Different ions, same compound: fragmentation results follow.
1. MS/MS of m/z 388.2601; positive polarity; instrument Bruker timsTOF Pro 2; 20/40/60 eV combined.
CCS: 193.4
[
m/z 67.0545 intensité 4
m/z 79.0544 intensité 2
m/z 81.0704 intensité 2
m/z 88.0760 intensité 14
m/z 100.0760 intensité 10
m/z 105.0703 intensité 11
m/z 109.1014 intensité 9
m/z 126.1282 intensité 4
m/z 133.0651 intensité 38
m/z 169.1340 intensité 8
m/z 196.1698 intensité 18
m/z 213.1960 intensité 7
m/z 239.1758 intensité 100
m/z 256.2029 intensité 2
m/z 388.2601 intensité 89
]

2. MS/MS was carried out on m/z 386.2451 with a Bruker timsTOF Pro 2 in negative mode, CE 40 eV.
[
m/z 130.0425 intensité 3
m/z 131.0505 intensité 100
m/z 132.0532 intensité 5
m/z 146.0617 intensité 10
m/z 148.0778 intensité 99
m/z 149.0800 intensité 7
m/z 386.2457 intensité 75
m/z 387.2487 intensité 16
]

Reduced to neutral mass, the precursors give 387.2528 from 388.2601 as [M+H]+, 387.2524 from 386.2451 as [M-H]-.
Q: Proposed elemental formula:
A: C22H33N3O3
Q: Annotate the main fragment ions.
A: from the [M-H]- precursor, 148.0778 C9H10NO-, 146.0617 C9H8NO-, 131.0505 C9H7O-
Q: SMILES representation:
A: O=C(NCC1(CN2CCOCC2)CCCCC1)NC1CCc2c(O)cccc21
